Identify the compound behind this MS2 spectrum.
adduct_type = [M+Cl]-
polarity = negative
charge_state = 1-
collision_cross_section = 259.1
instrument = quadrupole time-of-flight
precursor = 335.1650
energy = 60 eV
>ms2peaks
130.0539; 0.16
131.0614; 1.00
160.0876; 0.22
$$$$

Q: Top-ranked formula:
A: C17H24N4O
Q: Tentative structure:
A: CC1CCCCC1NC(=O)NCCc1nc2ccccc2[nH]1
